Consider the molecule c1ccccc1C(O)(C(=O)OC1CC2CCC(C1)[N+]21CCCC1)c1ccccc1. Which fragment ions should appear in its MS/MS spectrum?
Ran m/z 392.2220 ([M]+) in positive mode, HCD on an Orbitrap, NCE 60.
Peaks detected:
Peak m/z | INTENSITY
:-: | :-:
67.0543 | 0.03
70.0652 | 0.21
72.0808 | 0.16
91.0543 | 0.05
93.0699 | 0.16
95.0492 | 0.02
95.0856 | 0.07
97.0887 | 0.04
98.0965 | 0.02
138.1278 | 0.05
164.1434 | 0.59
182.1539 | 1.00
